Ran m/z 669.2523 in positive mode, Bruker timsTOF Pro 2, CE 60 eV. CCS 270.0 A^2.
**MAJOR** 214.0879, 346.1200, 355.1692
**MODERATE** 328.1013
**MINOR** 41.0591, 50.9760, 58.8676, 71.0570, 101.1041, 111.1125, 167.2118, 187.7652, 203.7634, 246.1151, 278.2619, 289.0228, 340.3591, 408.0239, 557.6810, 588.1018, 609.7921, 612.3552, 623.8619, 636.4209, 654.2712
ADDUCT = [2M+Na]+
FORMULA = C15H21N3O3S
SMILES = C1CC(O)CCN1S(=O)(=O)c1ccc2c(cnn2C(C)C)c1
